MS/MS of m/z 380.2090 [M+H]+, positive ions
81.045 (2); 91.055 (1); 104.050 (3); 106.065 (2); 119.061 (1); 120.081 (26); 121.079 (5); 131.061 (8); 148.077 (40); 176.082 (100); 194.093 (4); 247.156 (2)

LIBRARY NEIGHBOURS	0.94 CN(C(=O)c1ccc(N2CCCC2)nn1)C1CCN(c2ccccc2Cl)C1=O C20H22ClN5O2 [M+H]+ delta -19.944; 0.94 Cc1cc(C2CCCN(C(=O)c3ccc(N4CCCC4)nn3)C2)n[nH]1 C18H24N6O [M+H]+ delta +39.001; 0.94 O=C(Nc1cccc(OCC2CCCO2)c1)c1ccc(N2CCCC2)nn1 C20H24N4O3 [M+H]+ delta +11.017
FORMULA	C21H25N5O2
PRECURSOR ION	C21H26N5O2+
FRAGMENTS	176.082 C9H10N3O+, 148.077 C9H10NO+, 131.061 C8H7N2+, 120.081 C8H10N+
SMILES	c1(N2CCCC2)ccc(C(=O)N(CC)C2CCN(c3ccccc3)C2=O)nn1
INSTRUMENT	Bruker timsTOF Pro 2
COLLISION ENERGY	40 eV
CCS	197.7
